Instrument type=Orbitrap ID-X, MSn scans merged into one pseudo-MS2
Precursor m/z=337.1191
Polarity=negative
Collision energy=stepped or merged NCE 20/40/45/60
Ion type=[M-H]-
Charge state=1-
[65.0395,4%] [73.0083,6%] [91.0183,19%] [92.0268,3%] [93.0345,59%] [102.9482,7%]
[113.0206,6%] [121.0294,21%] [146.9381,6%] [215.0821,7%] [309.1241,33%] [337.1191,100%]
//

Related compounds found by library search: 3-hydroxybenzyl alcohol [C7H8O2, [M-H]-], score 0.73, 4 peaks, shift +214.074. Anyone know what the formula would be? C19H18N2O4. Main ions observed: 309.1241 C18H17N2O3-; 215.0821 C12H11N2O2-; 121.0294 C7H5O2-; 93.0345 C6H5O-; 91.0183 C6H3O-; 73.0083 C6H-; 65.0395 C5H5-. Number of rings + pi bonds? 12. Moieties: amide; lactam; benzene ring. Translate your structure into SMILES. Cc1cc(NC(=O)c2ccc3c(c2)OCO3)ccc1N1CCCC1=O.
